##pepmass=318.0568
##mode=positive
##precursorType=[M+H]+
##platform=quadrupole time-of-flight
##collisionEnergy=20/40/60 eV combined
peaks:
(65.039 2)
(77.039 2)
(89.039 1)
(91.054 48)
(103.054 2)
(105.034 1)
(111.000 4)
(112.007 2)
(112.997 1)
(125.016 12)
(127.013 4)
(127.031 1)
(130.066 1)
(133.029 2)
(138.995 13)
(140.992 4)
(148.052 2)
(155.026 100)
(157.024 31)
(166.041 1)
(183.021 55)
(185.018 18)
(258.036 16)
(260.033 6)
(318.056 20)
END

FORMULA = C13H16ClNO4S
SMILES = COC(=O)C(c1cccc(Cl)c1)N1CCS(=O)(=O)CC1
